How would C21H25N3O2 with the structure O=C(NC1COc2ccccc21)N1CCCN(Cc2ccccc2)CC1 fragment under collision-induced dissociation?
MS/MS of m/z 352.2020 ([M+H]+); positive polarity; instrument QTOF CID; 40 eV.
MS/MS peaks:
big peaks, > 30 %: [91.0555 [C7H7+] 191.1549 [C12H19N2+]]
mid-size peaks, 5–30 %: [99.0926 [C5H11N2+] 119.0501 [C8H7O+] 163.1233 [C10H15N2+]]
small peaks, ≤ 5 %: [148.1129 [C10H14N+] 189.1024 [C11H13N2O+]]
CCS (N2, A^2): 182.8
